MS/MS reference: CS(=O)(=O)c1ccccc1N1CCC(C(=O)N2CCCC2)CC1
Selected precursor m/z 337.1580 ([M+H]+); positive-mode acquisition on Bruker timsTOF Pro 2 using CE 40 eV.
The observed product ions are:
268.082	6
266.084	91
248.075	63
238.089	25
236.074	28
210.058	14
184.043	92
172.043	9
169.089	45
168.081	9
166.123	100
159.104	6
154.067	8
98.061	18
95.050	11
72.081	20
